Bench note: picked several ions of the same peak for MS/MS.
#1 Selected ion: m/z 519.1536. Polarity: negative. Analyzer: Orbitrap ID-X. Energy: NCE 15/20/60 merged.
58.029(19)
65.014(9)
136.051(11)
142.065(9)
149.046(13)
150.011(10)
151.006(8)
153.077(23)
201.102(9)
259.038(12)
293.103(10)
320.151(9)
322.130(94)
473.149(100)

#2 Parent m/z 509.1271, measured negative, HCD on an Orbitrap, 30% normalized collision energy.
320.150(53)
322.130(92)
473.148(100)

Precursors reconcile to 474.1554 from 519.1536 as [M+HCOO]-; 474.1577 from 509.1271 as [M+Cl]-.
Give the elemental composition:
C25H23ClN6O2
Fragment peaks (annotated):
from the [M+Cl]- precursor, 473.148 C25H22ClN6O2-, 322.130 C17H16N5O2-
Deduced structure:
O=C(CCCc1nnc2c(=O)n(-c3ccc(Cl)cc3)ccn12)NCCc1c[nH]c2ccccc12
Compound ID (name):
4-[7-(4-CHLOROPHENYL)-8-OXO-7H,8H-[1,2,4]TRIAZOLO[4,3-A]PYRAZIN-3-YL]-N-[2-(1H-INDOL-3-YL)ETHYL]BUTANAMIDE
